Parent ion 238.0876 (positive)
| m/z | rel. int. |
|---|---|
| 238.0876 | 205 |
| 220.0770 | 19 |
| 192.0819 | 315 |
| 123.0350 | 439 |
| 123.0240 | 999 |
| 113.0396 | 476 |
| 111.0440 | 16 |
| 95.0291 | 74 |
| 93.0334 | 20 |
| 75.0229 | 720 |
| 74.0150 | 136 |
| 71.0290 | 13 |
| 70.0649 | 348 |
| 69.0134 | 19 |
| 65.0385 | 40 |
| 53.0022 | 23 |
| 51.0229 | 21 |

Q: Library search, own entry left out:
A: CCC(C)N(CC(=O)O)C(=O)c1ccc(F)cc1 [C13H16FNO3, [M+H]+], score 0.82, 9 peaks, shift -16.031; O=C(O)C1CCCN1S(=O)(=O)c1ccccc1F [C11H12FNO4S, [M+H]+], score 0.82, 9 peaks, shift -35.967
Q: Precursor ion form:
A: [M+H]+
Q: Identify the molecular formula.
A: C12H12FNO3
Q: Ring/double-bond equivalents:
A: 7
Q: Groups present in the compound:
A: carboxylic acid; amide; benzene ring; pyrrolidine; aryl fluoride
Q: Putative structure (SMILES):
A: O=C(O)C1CCCN1C(=O)c1ccc(F)cc1
Q: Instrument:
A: Orbitrap ID-X, MSn scans merged into one pseudo-MS2
Q: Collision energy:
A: NCE 15/20/30/40/60 merged
